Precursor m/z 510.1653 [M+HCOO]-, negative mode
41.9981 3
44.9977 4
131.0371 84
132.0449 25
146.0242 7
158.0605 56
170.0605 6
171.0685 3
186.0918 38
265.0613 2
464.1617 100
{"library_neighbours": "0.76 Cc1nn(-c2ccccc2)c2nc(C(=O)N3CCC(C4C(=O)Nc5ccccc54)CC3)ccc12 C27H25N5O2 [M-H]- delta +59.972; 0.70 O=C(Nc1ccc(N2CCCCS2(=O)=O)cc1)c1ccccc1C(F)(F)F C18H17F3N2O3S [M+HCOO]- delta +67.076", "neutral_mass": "465.1689", "candidate_formulas": "C21H28FN5O2S2 (+0.5 ppm), C28H23N3O4 (-3.8 ppm), C22H31Cl2F2NO3 (+4.7 ppm); 118 CHNOPSFCl formulas within 5 ppm", "formula": "C28H23N3O4", "precursor_ion": "C29H24N3O6-", "smiles": "O=C1Nc2ccccc2C1C1CCN(C(=O)c2cccc(N3C(=O)c4ccccc4C3=O)c2)CC1", "instrument": "Orbitrap ID-X", "collision_energy": "merged NCE 15/20/60"}
